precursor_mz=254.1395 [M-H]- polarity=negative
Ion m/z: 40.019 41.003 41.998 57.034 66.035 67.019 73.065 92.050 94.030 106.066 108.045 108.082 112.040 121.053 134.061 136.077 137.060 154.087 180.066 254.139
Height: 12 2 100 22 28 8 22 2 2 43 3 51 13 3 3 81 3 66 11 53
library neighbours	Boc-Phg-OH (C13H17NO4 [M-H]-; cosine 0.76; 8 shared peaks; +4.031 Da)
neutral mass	255.1471
formula	C13H21NO4
smiles	C1(CC=C)(C(=O)O)CCCN1C(=O)OC(C)(C)C
instrument	Orbitrap ID-X, MSn scans merged into one pseudo-MS2
collision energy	NCE 20/30/40/60 merged
